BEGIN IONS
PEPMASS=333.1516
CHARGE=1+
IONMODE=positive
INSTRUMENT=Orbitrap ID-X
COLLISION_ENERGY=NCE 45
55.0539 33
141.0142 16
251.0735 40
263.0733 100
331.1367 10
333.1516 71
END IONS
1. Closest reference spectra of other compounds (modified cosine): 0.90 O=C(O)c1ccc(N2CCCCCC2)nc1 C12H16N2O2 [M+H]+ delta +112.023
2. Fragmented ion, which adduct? [M+H]+
3. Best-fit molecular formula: C17H18F2N4O
4. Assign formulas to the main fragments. 251.0735 C11H9F2N4O+, 141.0142 C7H3F2O+, 55.0539 C4H7+
5. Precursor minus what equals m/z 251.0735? C6H10
6. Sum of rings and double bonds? 10
7. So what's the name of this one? N-[2-(AZEPAN-1-YL)PYRIMIDIN-5-YL]-2,5-DIFLUOROBENZAMIDE
8. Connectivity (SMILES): O=C(Nc1cnc(N2CCCCCC2)nc1)c1cc(F)ccc1F
